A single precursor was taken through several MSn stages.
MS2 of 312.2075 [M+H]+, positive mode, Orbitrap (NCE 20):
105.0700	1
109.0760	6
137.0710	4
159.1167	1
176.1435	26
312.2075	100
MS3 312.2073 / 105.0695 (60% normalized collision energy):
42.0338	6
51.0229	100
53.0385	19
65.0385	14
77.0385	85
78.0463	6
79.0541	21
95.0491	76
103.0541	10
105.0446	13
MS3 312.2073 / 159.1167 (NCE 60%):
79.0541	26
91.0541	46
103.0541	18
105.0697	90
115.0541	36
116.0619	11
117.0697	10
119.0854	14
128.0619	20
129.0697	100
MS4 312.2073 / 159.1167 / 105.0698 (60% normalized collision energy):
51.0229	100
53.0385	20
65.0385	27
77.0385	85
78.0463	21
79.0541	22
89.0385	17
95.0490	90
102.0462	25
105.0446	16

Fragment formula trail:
C19H26N3O+, minus C11H17N3O gives C8H9+
C19H26N3O+, minus C7H11N3O gives C12H15+, minus C4H6 gives C8H9+
- Neutral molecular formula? C19H25N3O
- Best-matching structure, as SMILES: Cc1ccccc1CC1CCCN1C(=O)Cc1c(C)n[nH]c1C
